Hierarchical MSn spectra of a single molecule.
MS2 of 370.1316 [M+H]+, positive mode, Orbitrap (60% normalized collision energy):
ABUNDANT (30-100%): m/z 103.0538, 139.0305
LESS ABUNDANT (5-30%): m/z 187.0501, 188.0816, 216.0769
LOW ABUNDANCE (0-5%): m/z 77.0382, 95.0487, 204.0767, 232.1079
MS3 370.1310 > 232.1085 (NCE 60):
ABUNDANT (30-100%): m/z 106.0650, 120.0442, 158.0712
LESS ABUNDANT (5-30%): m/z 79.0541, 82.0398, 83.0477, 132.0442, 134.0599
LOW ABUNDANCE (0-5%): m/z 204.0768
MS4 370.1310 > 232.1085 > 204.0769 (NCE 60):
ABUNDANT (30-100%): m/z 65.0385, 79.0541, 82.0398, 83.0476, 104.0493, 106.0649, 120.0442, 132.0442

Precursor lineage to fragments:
C20H21ClN3O2+ -(C8H7Cl)-> C12H14N3O2+ -(C2H4)-> C10H10N3O2+
1. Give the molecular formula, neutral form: C20H20ClN3O2
2. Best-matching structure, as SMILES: n1ccn(-c2ccccc2OCC)c(=O)c1NCCc1ccc(Cl)cc1
